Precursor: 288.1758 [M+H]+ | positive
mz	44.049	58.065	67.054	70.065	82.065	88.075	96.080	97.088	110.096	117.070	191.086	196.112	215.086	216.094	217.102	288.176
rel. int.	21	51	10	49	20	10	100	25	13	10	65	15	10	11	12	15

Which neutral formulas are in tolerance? C18H22FNO (-0.1 ppm), C21H21N (+3.9 ppm), C15H23F2NO2 (-4.0 ppm), C13H22F5N (+4.5 ppm); 6 CHNOPSFCl formulas within 5 ppm
Neutral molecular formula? C21H21N
Label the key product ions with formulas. 191.086 C15H11+, 96.080 C6H10N+, 58.065 C3H8N+
Which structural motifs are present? tertiary amine, benzene ring
Annotated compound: Cyproheptadine
Candidate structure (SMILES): CN1CCC(=C2c3ccccc3C=Cc3ccccc32)CC1
Which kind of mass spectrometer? Orbitrap ID-X
Energy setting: NCE 45
